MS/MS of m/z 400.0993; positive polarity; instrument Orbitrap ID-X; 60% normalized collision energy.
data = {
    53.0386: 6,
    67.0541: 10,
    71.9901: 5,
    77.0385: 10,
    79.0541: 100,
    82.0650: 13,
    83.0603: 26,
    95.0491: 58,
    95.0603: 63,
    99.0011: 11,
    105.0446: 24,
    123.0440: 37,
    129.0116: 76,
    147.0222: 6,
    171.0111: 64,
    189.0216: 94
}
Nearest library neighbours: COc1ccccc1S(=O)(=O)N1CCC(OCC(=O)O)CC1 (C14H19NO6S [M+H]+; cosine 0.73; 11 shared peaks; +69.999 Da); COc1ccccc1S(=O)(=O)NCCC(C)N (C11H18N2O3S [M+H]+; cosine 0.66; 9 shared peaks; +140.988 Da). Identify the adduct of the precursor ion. [M+H]+. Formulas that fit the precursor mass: C25H10FN5 (0.0 ppm), C16H21N3O5S2 (-0.6 ppm), C11H21F4N3O4S2 (+2.7 ppm), C11H22ClF3N3O5P (-4.4 ppm); 92 CHNOPSFCl formulas within 5 ppm. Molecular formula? C16H21N3O5S2. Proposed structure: COc1ccccc1S(=O)(=O)N1CCC(S(=O)(=O)c2nccn2C)CC1.
